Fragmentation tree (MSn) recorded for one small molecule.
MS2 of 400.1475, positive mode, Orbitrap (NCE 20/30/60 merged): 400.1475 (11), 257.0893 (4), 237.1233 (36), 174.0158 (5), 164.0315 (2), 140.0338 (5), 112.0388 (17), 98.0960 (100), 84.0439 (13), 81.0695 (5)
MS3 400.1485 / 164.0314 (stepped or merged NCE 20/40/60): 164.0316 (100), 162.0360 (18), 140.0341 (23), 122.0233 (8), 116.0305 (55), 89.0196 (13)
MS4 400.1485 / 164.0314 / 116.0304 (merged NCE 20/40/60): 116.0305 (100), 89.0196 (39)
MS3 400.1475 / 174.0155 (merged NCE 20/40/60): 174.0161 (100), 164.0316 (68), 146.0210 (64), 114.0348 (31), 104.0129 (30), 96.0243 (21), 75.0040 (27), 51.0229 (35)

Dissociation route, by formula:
C18H21F3N3O4+, minus C12H16N2O3 gives C6H5F3NO+, minus CHFO gives C5H4F2N+
Q: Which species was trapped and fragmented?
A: [M+H]+
Q: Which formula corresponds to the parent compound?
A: C18H20F3N3O4
Q: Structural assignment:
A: O=C(CN1C(=O)CCC1=O)N1CCC(COc2cccc(C(F)(F)F)n2)CC1
